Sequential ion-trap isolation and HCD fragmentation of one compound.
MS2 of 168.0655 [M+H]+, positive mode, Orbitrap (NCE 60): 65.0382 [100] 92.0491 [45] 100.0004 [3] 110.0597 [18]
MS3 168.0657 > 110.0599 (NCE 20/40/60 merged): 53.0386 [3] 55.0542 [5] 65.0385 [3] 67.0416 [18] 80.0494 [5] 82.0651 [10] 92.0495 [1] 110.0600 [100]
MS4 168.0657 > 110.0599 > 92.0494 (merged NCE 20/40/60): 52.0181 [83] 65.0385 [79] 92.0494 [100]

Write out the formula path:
C8H10NO3+ -(C2H2O2)-> C6H8NO+ -(H2O)-> C6H6N+
Assigned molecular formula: C8H9NO3
Any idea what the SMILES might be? c1c(C)cnc(C(=O)O)c1OC
